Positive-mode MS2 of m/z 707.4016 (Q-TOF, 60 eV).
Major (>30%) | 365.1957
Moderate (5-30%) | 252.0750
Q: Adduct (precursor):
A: [2M+Na]+
Q: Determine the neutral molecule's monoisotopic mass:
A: 342.2056
Q: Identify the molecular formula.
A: C19H26N4O2
Q: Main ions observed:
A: 365.1957 C19H26N4NaO2+; 252.0750 C12H11N3NaO2+
Q: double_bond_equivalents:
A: 9
Q: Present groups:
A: methoxy, urea, benzene ring, pyrazole, long alkyl chain
Q: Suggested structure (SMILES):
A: COc1ccc(-n2ccc(CNC(=O)N3CCCCCCC3)n2)cc1
